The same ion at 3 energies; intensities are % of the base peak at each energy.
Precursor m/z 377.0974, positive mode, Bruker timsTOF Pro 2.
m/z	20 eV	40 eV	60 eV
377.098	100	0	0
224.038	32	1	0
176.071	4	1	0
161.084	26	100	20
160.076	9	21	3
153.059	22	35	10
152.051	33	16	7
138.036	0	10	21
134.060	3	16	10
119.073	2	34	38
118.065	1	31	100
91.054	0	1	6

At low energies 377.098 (C18H18FN2O4S+) dominates the spectrum; 118.065 (C8H8N+) does so at high energies.
ADDUCT: [M+H]+
FRAGMENTS: 161.084 C10H11NO+, 152.051 C8H7FNO+, 138.036 C7H5FNO+, 134.060 C8H8NO+, 119.073 C8H9N+, 118.065 C8H8N+
FORMULA: C18H17FN2O4S
SMILES: C1Cc2cc(S(=O)(=O)N3CCOc4cccc(F)c43)ccc2N1C(C)=O
